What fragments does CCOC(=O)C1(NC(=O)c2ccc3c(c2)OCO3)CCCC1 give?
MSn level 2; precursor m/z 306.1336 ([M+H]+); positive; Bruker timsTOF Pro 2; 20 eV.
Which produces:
Low (≤ 5 %): 306.133 [C16H20NO5+] | Mid (5–30 %): 232.097 [C13H14NO3+],260.092 [C14H14NO4+] | High (> 30 %): 149.024 [C8H5O3+]
CCS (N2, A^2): 168.9
